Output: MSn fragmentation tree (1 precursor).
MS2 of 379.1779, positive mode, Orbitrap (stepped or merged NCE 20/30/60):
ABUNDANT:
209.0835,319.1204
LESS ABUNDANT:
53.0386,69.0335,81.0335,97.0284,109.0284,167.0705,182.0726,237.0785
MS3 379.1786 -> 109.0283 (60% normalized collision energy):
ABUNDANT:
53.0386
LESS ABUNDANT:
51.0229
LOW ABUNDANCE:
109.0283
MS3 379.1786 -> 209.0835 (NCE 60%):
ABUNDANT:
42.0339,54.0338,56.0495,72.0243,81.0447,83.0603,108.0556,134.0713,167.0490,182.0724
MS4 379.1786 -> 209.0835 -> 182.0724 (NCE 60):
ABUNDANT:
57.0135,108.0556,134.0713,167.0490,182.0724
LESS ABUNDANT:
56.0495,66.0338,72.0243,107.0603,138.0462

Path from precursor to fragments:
C18H24FN4O4+ -(C12H19FN4O2)-> C6H5O2+
C18H24FN4O4+ -(C9H14O3)-> C9H10FN4O+ -(CHN)-> C8H9FN3O+
1. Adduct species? [M+H]+
2. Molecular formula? C18H23FN4O4
3. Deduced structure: Cc1nc(N2CCN(C(=O)c3ccc(COC(C)C)o3)CC2)[nH]c(=O)c1F
